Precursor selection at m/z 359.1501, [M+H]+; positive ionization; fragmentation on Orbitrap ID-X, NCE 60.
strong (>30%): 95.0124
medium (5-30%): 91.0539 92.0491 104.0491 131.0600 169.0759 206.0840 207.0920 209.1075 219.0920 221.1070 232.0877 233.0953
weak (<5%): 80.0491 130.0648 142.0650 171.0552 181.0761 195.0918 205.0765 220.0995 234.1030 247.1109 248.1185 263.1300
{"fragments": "206.0840 C14H10N2+; 169.0759 C11H9N2+; 95.0124 C5H3O2+", "formula": "C21H18N4O2", "smiles": "Cc1ccccc1-n1nc2c(c1-n1cccc1)CN(C(=O)c1ccco1)C2"}
